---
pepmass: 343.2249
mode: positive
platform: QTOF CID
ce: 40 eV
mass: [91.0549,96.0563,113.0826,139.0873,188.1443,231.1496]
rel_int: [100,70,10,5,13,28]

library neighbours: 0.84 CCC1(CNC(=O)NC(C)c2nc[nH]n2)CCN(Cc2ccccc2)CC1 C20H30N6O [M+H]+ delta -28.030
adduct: [M+H]+
formula: C18H26N6O
fragments: 231.1496 C14H19N2O+, 188.1443 C13H18N+, 113.0826 C4H9N4+, 96.0563 C4H6N3+, 91.0549 C7H7+
diagnostic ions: 91.0549 = benzyl/tropylium
groups: tertiary amine, urea, benzene ring, piperidine
smiles: CC(NC(=O)NCC1CCN(Cc2ccccc2)CC1)c1nc[nH]n1
